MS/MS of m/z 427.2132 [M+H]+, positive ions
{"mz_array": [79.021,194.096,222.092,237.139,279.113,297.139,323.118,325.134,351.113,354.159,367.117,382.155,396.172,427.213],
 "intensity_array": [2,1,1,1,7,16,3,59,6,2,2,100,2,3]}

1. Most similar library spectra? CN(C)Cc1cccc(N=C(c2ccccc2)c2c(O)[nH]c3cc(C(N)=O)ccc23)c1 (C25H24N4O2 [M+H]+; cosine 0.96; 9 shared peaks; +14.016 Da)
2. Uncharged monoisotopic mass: 426.2056
3. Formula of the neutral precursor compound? C26H26N4O2
4. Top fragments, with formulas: 382.155 C24H20N3O2+; 325.134 C22H17N2O+; 297.139 C21H17N2+
5. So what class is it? Organoheterocyclic compounds > Indoles and derivatives > Indolecarboxylic acids and derivatives
6. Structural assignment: c1cccc(C(=Nc2cccc(CN(C)C)c2)c2c(O)[nH]c3cc(C(=O)NC)ccc23)c1
7. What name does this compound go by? MEK inhibitor
8. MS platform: Orbitrap ID-X
9. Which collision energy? 30% (normalized)
